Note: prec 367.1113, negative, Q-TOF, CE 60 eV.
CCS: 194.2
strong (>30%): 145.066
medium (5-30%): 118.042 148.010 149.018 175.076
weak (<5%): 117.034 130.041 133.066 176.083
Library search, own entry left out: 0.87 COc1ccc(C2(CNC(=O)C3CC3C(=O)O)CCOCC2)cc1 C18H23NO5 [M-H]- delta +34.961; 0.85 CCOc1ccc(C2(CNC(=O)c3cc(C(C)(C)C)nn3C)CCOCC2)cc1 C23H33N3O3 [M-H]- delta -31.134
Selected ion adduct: [M-H]-
Candidate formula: C20H20N2O3S
Neutral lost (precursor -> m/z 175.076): C9H8N2OS
Any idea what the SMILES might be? COc1ccc(C2(C(=O)Nc3nc4ccccc4s3)CCOCC2)cc1
